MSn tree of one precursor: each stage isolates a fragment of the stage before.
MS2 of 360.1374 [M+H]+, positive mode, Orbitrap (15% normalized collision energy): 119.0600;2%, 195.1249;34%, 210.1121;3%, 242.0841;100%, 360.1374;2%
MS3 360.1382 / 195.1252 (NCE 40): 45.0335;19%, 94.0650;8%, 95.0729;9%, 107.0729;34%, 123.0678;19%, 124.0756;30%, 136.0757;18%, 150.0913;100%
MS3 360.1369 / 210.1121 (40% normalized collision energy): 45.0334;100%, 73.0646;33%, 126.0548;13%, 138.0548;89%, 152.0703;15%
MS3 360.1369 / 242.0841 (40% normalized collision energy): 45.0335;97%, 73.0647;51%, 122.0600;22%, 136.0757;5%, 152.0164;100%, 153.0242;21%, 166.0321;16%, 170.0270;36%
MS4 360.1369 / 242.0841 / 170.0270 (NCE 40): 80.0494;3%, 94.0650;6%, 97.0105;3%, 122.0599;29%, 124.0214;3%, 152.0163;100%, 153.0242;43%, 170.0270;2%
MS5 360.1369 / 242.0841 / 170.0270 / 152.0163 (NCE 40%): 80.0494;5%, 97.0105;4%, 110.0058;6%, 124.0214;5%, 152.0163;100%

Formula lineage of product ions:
C18H22N3O3S+, minus C7H5N2OS gives C11H17NO2+
C18H22N3O3S+, minus C7H6N2 gives C11H16NO3S+, minus C4H8O gives C7H8NO2S+, minus H2O gives C7H6NOS+
Q: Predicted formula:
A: C18H21N3O3S
Q: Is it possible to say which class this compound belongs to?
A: Sulfinylbenzimidazoles
Q: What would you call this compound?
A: Rabeprazole
Q: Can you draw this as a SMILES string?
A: COCCCOc1ccnc(C[S+]([O-])c2nc3ccccc3[nH]2)c1C
